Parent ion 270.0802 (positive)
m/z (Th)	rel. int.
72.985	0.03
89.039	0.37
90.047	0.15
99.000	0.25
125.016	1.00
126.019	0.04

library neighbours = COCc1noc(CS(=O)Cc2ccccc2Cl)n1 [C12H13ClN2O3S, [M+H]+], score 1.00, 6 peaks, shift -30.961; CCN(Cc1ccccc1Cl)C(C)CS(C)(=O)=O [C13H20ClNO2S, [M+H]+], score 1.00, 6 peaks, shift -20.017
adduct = [M+H]+
formula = C15H12ClN3
precursor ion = C15H13ClN3+
fragments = 125.016 C7H6Cl+; 89.039 C7H5+
diagnostic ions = 125.016 = chlorobenzyl
groups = benzene ring; pyrimidine; aryl chloride
smiles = Clc1ccccc1CNc1ncnc2ccccc12
name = N-[(2-chlorophenyl)methyl]quinazolin-4-amine
instrument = Bruker timsTOF Pro 2
collision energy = 60 eV
